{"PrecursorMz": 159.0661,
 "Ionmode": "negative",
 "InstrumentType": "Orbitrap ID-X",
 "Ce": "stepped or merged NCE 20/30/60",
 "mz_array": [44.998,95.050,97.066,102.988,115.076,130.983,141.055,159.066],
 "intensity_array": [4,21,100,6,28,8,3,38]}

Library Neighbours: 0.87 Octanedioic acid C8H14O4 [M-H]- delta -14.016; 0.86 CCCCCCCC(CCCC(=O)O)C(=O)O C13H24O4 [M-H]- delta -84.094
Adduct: [M-H]-
Neutral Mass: 160.0736
Candidate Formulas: C7H12O4 (-1.1 ppm)
Formula: C7H12O4
Fragments: 141.055 C7H9O3-; 115.076 C6H11O2-; 97.066 C6H9O-; 95.050 C6H7O-; 44.998 CHO2-
Class: Lipids and lipid-like molecules > Fatty Acyls > Fatty acids and conjugates
Np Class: Fatty acids > Fatty Acids and Conjugates
Smiles: O=C(O)CCCCCC(=O)O
Name: pimelic acid
Reported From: Caenorhabditis elegans
